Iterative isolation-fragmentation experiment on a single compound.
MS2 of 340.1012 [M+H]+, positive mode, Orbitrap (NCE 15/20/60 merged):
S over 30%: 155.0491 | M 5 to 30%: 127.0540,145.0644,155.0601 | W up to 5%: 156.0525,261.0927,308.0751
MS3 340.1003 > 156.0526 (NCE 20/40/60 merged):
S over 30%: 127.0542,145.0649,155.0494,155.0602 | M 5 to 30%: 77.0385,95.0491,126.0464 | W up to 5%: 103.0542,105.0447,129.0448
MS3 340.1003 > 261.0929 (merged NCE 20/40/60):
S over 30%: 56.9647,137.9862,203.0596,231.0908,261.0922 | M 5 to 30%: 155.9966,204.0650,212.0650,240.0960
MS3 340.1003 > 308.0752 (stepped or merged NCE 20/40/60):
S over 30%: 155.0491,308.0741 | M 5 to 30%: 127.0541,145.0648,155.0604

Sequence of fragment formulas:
C19H18NO3S+ -(CH4O)-> C18H14NO2S+
1. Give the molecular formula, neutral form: C19H17NO3S
2. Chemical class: Naphthalenecarboxylic acids and derivatives
3. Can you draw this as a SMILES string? CCc1cc(C(=O)OC)c(NC(=O)c2cccc3ccccc23)s1
